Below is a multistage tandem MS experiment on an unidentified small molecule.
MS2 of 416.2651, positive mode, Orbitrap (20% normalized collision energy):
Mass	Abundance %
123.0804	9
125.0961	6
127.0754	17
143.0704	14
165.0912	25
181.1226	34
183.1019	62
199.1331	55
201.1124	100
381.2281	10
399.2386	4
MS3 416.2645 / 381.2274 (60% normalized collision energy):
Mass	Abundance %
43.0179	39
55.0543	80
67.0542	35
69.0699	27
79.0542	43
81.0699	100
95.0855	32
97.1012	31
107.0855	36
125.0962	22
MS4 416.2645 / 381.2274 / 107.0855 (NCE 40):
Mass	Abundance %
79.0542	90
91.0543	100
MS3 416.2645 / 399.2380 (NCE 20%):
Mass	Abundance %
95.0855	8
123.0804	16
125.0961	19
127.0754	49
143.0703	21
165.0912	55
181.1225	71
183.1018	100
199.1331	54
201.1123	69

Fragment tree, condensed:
C21H38NO7+, minus H5NO gives C21H33O6+, minus C13H22O6 gives C8H11+
C21H38NO7+, minus H3N gives C21H35O7+
Adduct: [M+NH4]+
Formula: C21H34O7
Smiles: CCC(CC1CCC(C(C)C(=O)O)O1)OC(=O)C(C)C1CCC(CC(C)=O)O1
